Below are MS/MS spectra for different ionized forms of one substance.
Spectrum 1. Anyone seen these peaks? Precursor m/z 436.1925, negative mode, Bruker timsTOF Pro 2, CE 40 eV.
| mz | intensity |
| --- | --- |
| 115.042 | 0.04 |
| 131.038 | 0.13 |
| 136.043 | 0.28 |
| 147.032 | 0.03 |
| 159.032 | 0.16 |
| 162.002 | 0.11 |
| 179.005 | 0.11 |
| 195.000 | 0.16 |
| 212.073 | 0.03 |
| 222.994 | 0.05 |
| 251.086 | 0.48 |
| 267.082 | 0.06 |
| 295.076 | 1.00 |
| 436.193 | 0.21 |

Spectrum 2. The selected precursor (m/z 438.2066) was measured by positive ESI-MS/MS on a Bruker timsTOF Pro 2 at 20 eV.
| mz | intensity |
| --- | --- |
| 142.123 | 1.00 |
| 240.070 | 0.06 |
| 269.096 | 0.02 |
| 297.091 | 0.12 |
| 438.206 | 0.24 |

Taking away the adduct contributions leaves 437.1998 from 436.1925 as [M-H]-, 437.1993 from 438.2066 as [M+H]+.
Molecular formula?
C21H31N3O5S
Annotate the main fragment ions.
from the [M-H]- precursor, 222.994 C9H5NO4S-; 179.005 C8H5NO2S-; 162.002 C8H4NOS-; 136.043 C4H10NO2S-; 131.038 C8H5NO-
Connectivity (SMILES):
CCN(CC)S(=O)(=O)c1cccc(C(=O)NCC(=O)N2CCCC3COCCC32)c1
